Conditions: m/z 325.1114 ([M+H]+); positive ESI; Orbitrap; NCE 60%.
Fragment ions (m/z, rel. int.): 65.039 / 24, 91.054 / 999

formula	C17H16N4OS
smiles	CCN(Cc1ccccc1)C(=O)c1csc(-c2cnccn2)n1
